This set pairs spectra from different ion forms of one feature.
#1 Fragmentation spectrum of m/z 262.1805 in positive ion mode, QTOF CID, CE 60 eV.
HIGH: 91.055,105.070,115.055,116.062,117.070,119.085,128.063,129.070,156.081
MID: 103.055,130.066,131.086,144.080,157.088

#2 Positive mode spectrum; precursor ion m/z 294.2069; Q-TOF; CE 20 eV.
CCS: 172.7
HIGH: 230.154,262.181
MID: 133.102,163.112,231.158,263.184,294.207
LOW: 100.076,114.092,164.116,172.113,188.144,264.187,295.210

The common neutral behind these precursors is 293.1994 from 262.1805 as [M+H-CH3OH]+; 293.1996 from 294.2069 as [M+H]+.
{"formula": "C17H27NO3", "fragments": "from the [M+H-CH3OH]+ precursor, 129.070 C10H9+; 116.062 C9H8+; 115.055 C9H7+; 105.070 C8H9+; 91.055 C7H7+", "smiles": "COC(CN1CC(c2cc(C)ccc2C)OCC1C)OC", "name": "4-(2,2-dimethoxyethyl)-2-(2,5-dimethylphenyl)-5-methylmorpholine"}
